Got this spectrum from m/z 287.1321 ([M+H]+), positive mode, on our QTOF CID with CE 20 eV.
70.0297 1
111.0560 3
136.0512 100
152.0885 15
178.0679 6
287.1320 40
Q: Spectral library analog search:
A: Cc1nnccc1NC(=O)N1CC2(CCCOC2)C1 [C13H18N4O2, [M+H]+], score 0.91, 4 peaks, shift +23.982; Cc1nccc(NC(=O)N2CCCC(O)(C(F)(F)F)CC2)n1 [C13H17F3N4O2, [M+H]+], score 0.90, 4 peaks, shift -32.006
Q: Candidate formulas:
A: C12H16F2N4O2 (+2.4 ppm), C8H23N4O3PS (+6.9 ppm), C9H20F2N4O2S (-9.4 ppm); 26 CHNOPSFCl formulas within 10 ppm
Q: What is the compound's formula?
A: C12H16F2N4O2
Q: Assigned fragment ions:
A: 178.0679 C7H10F2NO2+; 152.0885 C6H12F2NO+
Q: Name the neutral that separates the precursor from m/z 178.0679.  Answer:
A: C5H7N3
Q: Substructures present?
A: urea, morpholine
Q: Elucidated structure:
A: Cc1nnccc1NC(=O)N1CCOCC1CC(F)F
